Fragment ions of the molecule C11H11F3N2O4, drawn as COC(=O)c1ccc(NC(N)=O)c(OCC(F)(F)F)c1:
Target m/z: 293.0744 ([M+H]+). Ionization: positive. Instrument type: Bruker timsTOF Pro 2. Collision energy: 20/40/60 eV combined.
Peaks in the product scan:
mz,intensity
80.049,82
108.045,93
135.032,140
136.040,468
166.051,87
167.058,202
218.043,83
250.069,999
